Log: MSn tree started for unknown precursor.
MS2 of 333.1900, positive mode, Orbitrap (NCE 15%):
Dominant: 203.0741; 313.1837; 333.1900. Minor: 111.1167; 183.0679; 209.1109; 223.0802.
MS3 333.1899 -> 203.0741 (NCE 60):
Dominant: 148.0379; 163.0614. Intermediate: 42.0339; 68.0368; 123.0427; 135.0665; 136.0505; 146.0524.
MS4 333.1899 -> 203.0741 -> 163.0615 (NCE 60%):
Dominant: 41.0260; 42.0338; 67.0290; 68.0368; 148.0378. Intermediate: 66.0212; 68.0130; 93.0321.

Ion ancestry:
C15H24F3N4O+ -(C8H15F)-> C7H9F2N4O+ -(F2H2)-> C7H7N4O+
{"adduct": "[M+H]+", "formula": "C15H23F3N4O", "smiles": "N(C(=O)N(C)C(C)C1CCCCC1)c1cn(C)nc1C(F)(F)F", "name": "1-(1-cyclohexylethyl)-1-methyl-3-[1-methyl-3-(trifluoromethyl)-1H-pyrazol-4-yl]urea"}
